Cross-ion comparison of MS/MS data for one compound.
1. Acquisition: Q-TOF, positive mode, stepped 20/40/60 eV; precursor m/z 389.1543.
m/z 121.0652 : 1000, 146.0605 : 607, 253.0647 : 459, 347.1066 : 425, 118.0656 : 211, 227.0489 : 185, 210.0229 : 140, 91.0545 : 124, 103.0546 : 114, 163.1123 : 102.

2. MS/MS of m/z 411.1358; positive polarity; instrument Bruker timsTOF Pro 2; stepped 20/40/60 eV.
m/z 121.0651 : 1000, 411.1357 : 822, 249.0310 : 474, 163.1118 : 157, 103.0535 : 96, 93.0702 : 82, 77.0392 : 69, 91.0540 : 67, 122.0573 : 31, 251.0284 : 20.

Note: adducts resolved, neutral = 388.1470 from 389.1543 as [M+H]+, 388.1466 from 411.1358 as [M+Na]+.
1. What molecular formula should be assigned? C20H24N2O4S
2. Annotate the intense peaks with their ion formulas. from the [M+H]+ precursor, 347.1066 C17H19N2O4S+; 210.0229 C9H8NO3S+; 146.0605 C9H8NO+; 121.0652 C8H9O+; 118.0656 C8H8N+
3. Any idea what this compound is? 1-oxo-N-{1-[4-(propan-2-yloxy)phenyl]ethyl}-1,2,3,4-tetrahydroisoquinoline-7-sulfonamide
4. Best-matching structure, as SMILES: C1CNC(=O)c2cc(S(=O)(=O)NC(C)c3ccc(OC(C)C)cc3)ccc21
